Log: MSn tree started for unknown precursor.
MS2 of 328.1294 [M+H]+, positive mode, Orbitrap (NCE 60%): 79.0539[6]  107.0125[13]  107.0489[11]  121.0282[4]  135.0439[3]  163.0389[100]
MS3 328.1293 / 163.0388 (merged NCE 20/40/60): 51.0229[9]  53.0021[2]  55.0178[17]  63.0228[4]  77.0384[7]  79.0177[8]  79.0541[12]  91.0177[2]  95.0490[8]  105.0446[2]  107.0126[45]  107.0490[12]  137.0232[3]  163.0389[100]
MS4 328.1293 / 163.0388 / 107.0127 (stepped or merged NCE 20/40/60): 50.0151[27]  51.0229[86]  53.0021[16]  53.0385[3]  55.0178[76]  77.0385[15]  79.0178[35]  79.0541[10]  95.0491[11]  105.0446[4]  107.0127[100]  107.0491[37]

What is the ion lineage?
C17H18N3O4+, minus C8H11N3O gives C9H7O3+, minus C3H4O gives C6H3O2+
Formula: C17H17N3O4. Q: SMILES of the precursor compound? O=C(c1cccc2c1OCCO2)N1CCC(Oc2cnccn2)C1.
